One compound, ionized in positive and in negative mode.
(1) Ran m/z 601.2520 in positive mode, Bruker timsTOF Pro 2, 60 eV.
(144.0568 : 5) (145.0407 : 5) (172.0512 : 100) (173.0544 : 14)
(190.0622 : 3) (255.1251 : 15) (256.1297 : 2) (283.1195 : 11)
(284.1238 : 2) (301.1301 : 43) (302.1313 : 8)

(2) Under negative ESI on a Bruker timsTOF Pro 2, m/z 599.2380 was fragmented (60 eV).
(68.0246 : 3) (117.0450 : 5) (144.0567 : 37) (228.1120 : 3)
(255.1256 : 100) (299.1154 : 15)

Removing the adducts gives 300.1224 from 601.2520 as [2M+H]+, 300.1226 from 599.2380 as [2M-H]-.
- what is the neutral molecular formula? C15H16N4O3
- Main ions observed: from the [2M+H]+ precursor, 301.1301 C15H17N4O3+, 283.1195 C15H15N4O2+, 255.1251 C14H15N4O+, 172.0512 C9H6N3O+, 144.0568 C8H6N3+
- Output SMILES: O=C(O)C1CCCN(C(=O)c2cccc(-n3cncn3)c2)C1
- Annotated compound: 1-[3-(1H-1,2,4-triazol-1-yl)benzoyl]piperidine-3-carboxylic acid
